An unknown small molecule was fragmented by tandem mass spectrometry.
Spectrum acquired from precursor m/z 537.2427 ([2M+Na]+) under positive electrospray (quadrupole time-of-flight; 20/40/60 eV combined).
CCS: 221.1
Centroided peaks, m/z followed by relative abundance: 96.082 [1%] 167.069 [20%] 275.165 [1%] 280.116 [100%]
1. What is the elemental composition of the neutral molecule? C12H19NO5
2. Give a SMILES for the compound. CC(OCC1CC1)C(=O)N1CCOCC1C(=O)O
3. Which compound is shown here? 4-[2-(cyclopropylmethoxy)propanoyl]morpholine-3-carboxylic acid
